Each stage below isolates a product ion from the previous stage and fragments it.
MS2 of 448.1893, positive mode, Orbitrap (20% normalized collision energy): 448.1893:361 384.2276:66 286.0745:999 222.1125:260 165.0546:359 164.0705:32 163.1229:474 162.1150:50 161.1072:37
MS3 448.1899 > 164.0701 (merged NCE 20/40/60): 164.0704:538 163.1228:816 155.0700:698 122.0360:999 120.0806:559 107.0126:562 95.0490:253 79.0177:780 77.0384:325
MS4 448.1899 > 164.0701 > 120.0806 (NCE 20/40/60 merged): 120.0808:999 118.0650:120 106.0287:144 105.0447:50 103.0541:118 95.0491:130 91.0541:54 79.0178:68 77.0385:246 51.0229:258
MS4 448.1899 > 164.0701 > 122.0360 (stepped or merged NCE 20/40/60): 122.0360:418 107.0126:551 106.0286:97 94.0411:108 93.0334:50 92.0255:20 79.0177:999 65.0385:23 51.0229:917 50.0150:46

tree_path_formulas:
C22H30N3O5S+ -(C13H20N2O3S)-> C9H10NO2+ -(CO2)-> C8H10N+
C22H30N3O5S+ -(C13H20N2O3S)-> C9H10NO2+ -(C2H4N)-> C7H6O2+
What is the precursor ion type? [M+H]+. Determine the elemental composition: C22H29N3O5S. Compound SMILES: COc1cc(OC)cc(C(=O)NCCCS(=O)(=O)N2CCN(c3ccccc3)CC2)c1.
